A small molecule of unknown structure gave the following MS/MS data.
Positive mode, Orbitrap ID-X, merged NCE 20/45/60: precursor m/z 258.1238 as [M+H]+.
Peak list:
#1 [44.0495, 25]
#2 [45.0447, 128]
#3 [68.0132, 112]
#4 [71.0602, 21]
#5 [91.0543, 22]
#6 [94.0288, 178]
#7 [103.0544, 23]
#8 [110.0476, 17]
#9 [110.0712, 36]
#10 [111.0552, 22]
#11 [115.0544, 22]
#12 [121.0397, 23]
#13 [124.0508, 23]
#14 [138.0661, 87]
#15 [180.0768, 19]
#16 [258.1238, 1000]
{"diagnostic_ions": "91.0543 = benzyl/tropylium", "formula": "C14H15N3O2", "groups": "aniline nitrogen, benzene ring, morpholine, pyrimidine", "smiles": "O=c1cc(N2CCOC(c3ccccc3)C2)nc[nH]1"}
